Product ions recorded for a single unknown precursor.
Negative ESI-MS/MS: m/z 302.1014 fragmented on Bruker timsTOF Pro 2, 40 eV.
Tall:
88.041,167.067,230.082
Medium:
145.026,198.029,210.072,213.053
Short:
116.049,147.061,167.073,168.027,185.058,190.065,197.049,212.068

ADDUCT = [M-H]-
FORMULA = C14H16F3NO3
SMILES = CC(CC(=O)NCCC(=O)O)c1ccc(C(F)(F)F)cc1
